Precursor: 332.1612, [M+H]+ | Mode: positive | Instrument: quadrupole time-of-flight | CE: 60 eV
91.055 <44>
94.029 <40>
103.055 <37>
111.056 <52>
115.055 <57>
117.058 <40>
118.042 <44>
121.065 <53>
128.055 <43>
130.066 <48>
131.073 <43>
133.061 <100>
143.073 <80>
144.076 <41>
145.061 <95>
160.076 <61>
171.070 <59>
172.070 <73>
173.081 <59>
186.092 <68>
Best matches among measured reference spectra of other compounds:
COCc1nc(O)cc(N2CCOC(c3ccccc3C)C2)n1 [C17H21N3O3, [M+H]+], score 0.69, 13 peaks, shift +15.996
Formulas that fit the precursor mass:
C9H23ClFN7O3 (+1.3 ppm), C17H21N3O4 (+2.2 ppm), C15H23F2N3OS (+2.8 ppm), C9H26ClN7O2S (-5.4 ppm), C14H22F5NO2 (-9.5 ppm); 44 CHNOPSFCl formulas within 10 ppm
Give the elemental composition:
C17H21N3O4
Which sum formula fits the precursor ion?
C17H22N3O4+
Determine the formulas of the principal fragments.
160.076 C10H10NO+, 143.073 C10H9N+, 130.066 C9H8N+, 121.065 C8H9O+, 118.042 C6H4N3+, 115.055 C9H7+, 111.056 C5H7N2O+, 91.055 C7H7+
What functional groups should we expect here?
methoxy, benzene ring, morpholine, pyrimidine
In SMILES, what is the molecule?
COCc1nc(O)cc(N2CCOC(c3cccc(OC)c3)C2)n1
